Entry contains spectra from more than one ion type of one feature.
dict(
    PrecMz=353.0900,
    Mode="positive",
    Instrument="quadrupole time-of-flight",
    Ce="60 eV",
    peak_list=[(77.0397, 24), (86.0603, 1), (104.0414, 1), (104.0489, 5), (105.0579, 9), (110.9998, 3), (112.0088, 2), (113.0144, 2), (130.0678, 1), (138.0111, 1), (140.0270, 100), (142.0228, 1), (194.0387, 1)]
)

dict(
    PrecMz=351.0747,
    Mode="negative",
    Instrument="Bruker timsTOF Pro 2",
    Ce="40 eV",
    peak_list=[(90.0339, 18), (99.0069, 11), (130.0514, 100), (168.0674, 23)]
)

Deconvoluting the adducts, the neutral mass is 352.0827 from 353.0900 as [M+H]+, 352.0820 from 351.0747 as [M-H]-.
Neutral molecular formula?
C16H17ClN2O5
Q: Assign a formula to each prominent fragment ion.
from the [M-H]- precursor, 168.0674 C8H10NO3-, 130.0514 C5H8NO3-, 99.0069 C4H3O3-, 90.0339 C6H4N-
Best-matching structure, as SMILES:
O=C(O)C1CN(C(=O)C2CC(=O)N(c3ccccc3Cl)C2)CCO1
